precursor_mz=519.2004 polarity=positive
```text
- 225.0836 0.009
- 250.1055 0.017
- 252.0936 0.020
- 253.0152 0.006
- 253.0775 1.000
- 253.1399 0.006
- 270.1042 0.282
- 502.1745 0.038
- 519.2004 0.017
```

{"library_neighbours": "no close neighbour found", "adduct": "[M+H]+", "formula": "C26H26F4N4O3", "fragments": "502.1745 C26H24F4N3O3+; 270.1042 C15H13FN3O+; 253.0775 C15H10FN2O+", "neutral_losses": "H3N (ammonia) to 502.1745", "smiles": "c1cccc(C2=NC(NC(=O)C(CCC(F)(F)F)C(CC3CC3)C(N)=O)C(=O)Nc3c(F)cccc32)c1", "instrument": "Orbitrap ID-X", "collision_energy": "20% (normalized)"}
